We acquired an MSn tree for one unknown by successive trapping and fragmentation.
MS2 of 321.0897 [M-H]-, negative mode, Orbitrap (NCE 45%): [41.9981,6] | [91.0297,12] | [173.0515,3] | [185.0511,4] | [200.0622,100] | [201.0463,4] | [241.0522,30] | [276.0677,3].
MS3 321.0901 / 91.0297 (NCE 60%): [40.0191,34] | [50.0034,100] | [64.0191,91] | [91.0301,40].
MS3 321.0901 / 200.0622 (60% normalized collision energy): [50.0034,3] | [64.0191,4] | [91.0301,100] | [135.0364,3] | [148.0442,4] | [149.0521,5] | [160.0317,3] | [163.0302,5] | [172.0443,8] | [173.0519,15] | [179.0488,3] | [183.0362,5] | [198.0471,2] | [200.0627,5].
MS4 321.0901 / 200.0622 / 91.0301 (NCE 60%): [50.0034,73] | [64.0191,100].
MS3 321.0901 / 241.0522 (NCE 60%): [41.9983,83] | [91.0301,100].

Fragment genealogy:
C16H10FN6O-, minus C11H7FN4O gives C5H3N2-
C16H10FN6O-, minus C5H3N3O gives C11H7FN3-, minus C6H4FN gives C5H3N2-
{"formula": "C16H11FN6O", "smiles": "O=C(NNc1nc2cc(F)ccc2n2cccc12)c1cnccn1"}
